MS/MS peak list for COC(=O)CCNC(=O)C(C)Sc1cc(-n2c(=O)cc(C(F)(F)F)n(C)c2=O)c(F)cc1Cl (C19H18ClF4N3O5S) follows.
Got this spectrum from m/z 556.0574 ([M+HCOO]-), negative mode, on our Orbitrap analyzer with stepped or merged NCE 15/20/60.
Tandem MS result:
strong (>30%): 44.9978 [CHO2-] 556.0562
medium (5-30%): 150.0167 510.0508 [C19H17ClF4N3O5S-] 466.0601 455.0448 168.0275 512.0670 [C19H19ClF4N3O5S-] 130.0103 102.0016 [C3H4NOS-]
